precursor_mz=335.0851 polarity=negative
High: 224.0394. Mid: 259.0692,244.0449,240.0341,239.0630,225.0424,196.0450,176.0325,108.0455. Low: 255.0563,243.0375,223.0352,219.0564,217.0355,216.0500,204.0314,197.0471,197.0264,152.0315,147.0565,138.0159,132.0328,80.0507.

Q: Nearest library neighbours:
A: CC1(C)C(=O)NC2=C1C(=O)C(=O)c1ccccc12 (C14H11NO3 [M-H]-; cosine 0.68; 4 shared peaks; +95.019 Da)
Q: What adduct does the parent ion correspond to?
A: [M-H]-
Q: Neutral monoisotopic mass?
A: 336.0922
Q: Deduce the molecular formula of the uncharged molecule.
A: C16H14F2N2O4
Q: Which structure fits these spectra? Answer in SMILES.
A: COC(=O)C(NC(=O)c1ccn(C)c(=O)c1)c1cc(F)ccc1F
Q: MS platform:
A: Bruker timsTOF Pro 2
Q: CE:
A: 40 eV
Q: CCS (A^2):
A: 179.8
